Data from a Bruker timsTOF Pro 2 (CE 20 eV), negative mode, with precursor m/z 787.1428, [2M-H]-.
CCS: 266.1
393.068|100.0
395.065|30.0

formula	C18H19ClN2O4S
